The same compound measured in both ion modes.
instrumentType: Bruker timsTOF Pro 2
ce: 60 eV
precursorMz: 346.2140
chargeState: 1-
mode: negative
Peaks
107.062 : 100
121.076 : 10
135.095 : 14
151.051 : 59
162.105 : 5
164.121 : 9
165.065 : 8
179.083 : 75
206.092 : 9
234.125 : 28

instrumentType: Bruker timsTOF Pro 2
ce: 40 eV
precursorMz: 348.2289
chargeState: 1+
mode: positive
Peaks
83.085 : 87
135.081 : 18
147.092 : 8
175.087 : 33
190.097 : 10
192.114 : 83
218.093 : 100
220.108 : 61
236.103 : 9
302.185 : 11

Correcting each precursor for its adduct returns 347.2213 from 346.2140 as [M-H]-; 347.2216 from 348.2289 as [M+H]+.
Question: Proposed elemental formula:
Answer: C19H29N3O3
Question: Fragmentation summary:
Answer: from the [M+H]+ precursor, 220.108 C11H14N3O2+; 218.093 C11H12N3O2+; 192.114 C10H14N3O+; 175.087 C10H11N2O+; 83.085 C6H11+
Question: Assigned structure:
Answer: C1CC(c2nc(C)c(C(=O)OCC)[nH]2)CCN1C(=O)C(C)(C)C(=C)C
